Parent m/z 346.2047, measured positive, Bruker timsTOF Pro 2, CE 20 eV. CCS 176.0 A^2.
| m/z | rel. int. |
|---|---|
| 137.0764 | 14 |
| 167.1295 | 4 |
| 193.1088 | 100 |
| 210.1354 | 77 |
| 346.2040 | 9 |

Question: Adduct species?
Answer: [M+H]+
Question: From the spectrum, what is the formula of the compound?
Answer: C18H24FN5O
Question: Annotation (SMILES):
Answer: Cc1ccc(C(C)NC(=O)N2CCC(c3nncn3C)CC2)cc1F
